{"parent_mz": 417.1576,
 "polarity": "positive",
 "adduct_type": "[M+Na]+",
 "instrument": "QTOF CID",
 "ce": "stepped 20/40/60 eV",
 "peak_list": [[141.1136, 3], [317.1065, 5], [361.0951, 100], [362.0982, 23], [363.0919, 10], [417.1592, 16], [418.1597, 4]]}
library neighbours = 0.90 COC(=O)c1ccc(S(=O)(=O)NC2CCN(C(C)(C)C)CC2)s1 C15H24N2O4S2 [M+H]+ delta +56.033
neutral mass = 394.1675
candidate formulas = C18H26N4O4S (+2.3 ppm), C12H28F2N4O6S (-3.5 ppm), C10H22F4N8O4 (-4.1 ppm); 111 CHNOPSFCl formulas within 10 ppm
formula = C18H26N4O4S
fragments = 361.0951 C14H18N4NaO4S+, 317.1065 C15H17N4O2S+
neutral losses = C4H8 (butene) to 361.0951
smiles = Cn1c(=O)c2c(SCC(=O)OC(C)(C)C)nc(C(C)(C)C)nc2n(C)c1=O
